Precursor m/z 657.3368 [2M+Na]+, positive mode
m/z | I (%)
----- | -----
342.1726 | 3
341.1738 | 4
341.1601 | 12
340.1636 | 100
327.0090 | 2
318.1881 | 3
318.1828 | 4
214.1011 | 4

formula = C17H23N3O3
instrument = Bruker timsTOF Pro 2
collision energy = 60 eV
ccs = 263.5
